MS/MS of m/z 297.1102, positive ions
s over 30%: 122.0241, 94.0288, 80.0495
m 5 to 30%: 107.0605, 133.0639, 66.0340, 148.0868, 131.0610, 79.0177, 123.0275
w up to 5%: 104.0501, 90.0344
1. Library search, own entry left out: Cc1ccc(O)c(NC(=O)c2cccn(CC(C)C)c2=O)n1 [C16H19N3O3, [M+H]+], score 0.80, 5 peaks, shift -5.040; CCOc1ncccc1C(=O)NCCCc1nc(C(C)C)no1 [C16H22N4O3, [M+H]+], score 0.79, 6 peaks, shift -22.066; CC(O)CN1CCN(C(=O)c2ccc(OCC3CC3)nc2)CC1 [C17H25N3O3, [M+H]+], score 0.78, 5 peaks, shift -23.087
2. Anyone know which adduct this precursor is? [M+H]+
3. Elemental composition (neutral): C14H12N6O2
4. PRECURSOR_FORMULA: C14H13N6O2+
5. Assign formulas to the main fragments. 122.0241 C6H4NO2+, 104.0501 C7H6N+, 94.0288 C5H4NO+, 90.0344 C6H4N+, 80.0495 C5H6N+, 79.0177 C5H3O+, 66.0340 C4H4N+
6. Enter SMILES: Cc1nnnn1-c1cccc(NC(=O)c2ccc(=O)[nH]c2)c1
7. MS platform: Bruker timsTOF Pro 2
8. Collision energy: 60 eV
9. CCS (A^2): 175.8
